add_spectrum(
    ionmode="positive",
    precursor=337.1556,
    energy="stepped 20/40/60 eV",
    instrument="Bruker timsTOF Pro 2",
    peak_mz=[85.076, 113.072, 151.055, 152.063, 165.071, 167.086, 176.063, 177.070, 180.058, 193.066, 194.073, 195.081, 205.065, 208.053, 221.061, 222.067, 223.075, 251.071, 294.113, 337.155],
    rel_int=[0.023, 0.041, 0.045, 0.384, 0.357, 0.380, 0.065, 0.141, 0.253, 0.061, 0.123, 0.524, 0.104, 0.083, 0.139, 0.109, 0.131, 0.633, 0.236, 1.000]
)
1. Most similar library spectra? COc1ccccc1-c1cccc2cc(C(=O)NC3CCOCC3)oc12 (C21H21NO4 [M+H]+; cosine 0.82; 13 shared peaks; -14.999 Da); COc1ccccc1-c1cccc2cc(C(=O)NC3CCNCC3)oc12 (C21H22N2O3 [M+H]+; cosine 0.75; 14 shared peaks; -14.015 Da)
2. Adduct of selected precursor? [M+H]+
3. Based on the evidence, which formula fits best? C20H20N2O3
4. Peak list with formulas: 294.113 C18H16NO3+, 251.071 C16H11O3+, 221.061 C15H9O2+, 195.081 C14H11O+, 180.058 C13H8O+, 177.070 C14H9+, 167.086 C13H11+, 165.071 C13H9+
5. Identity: 1-[7-(2-methoxyphenyl)-1-benzofuran-2-carbonyl]piperazine
6. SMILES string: N1(C(=O)c2cc3cccc(-c4ccccc4OC)c3o2)CCNCC1
